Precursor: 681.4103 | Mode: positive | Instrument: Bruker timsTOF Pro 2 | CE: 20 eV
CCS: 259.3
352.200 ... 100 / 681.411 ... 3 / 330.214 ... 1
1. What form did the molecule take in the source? [2M+Na]+
2. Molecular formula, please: C19H27N3O2
3. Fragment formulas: 352.200 C19H27N3NaO2+
